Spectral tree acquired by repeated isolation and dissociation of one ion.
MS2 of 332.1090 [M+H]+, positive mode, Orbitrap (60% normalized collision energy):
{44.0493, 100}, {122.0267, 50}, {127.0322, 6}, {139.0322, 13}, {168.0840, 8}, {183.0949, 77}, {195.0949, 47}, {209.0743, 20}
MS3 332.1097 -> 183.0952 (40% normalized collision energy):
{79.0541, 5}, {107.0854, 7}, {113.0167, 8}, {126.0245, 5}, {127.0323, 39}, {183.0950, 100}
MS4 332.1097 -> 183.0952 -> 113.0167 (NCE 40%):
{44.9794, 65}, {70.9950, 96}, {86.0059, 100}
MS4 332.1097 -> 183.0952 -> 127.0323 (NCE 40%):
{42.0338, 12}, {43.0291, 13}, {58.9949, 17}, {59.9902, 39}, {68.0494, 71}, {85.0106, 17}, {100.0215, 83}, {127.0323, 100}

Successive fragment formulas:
C13H22N3O3S2+ -(C4H7NO3S)-> C9H15N2S+ -(C5H10)-> C4H5N2S+
C13H22N3O3S2+ -(C4H7NO3S)-> C9H15N2S+ -(C4H8)-> C5H7N2S+
Provide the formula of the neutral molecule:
C13H21N3O3S2
Tentative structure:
CCC1CCc2nc(NC(=O)CN(C)S(C)(=O)=O)sc2C1
